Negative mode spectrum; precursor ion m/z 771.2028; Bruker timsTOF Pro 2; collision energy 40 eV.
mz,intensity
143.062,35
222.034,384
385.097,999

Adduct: [2M-H]-
Formula: C18H18N4O4S
Fragments: 222.034 C9H8N3O2S-; 143.062 C9H7N2-
Rdbe: 12
Smiles: O=C(O)C(CNS(=O)(=O)c1cnn(-c2ccccc2)c1)Cc1ccccn1
